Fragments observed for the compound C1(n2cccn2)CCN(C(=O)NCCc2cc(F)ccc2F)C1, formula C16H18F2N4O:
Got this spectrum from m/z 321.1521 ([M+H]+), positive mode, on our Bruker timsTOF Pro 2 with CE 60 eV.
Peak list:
- 68.0497 0.25
- 69.0448 0.68
- 70.0652 0.83
- 77.0388 0.17
- 78.0336 0.20
- 80.0494 0.18
- 81.0445 1.00
- 93.0569 0.12
- 94.0655 0.47
- 96.0447 0.09
- 101.0389 0.36
- 106.0525 0.28
- 121.0446 0.24
- 121.0768 0.88
- 141.0516 0.09
- 164.0830 0.11
Ion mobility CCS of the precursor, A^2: 164.1
